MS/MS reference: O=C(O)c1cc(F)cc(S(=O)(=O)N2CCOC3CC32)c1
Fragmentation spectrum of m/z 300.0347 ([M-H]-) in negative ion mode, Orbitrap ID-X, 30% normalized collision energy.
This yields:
big peaks, 30-100% | 162.0225 [C5H8NO3S-], 64.9698 [HO2S-], 132.0119 [C4H6NO2S-]
mid-size peaks, 5-30% | 256.0442 [C11H11FNO3S-], 63.9620 [O2S-], 158.9916, 162.0720
small peaks, 0-5% | 157.9838 [C6H3FO2S-], 160.0560
